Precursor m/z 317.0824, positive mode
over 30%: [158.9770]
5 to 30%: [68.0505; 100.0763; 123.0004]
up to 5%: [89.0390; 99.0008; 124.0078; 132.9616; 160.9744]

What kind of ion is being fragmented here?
[M+H]+
Formula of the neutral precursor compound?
C14H18Cl2N2O2
Give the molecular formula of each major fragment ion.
158.9770 C7H5Cl2+, 124.0078 C7H5Cl+, 123.0004 C7H4Cl+, 100.0763 C5H10NO+, 68.0505 C4H6N+
Structure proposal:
COC1CNC(C(=O)N(C)Cc2cccc(Cl)c2Cl)C1
Instrument:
Bruker timsTOF Pro 2
Energy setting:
60 eV
CCS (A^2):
170.5
